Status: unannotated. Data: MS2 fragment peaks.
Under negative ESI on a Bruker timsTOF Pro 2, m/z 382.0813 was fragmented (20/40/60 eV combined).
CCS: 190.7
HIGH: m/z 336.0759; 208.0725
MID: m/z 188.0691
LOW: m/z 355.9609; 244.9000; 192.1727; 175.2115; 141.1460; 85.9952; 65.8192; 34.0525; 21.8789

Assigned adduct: [M+HCOO]-. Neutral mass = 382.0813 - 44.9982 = 337.0831 Da.
Of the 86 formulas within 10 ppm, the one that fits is C15H16ClN3O4 (+0.5 ppm, RDBE 9).
Key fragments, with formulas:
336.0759 C15H15ClN3O4-, loss of formic acid from the adduct (CH2O2)
208.0725 C9H10N3O3-, loss of C7H7ClO3
Fragment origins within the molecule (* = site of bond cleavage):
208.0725 *Cc1noc(C2CC(O)CN2C(C)=O)n1
Record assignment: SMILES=CC(=O)N1CC(O)CC1c1nc(COc2ccc(Cl)cc2)no1; formula=C15H16ClN3O4
